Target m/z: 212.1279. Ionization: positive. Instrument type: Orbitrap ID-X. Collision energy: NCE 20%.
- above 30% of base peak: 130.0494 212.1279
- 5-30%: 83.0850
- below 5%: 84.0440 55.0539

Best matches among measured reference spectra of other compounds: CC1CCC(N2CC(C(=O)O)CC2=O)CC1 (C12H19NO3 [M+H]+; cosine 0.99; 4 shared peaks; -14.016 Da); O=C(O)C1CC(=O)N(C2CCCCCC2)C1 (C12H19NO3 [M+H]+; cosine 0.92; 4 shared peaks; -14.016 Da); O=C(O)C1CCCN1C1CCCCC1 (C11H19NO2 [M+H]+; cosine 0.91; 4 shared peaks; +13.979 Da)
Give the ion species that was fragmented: [M+H]+
Possible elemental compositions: C9H19F2NS (0.0 ppm), C11H17NO3 (-1.0 ppm), C6H18ClN5O (+3.0 ppm); 4 CHNOPSFCl formulas within 5 ppm
Give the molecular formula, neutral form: C11H17NO3
Which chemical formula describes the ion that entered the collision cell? C11H18NO3+
Assign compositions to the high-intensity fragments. 130.0494 C5H8NO3+; 84.0440 C4H6NO+; 83.0850 C6H11+
Connectivity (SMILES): O=C(O)C1CC(=O)N(C2CCCCC2)C1
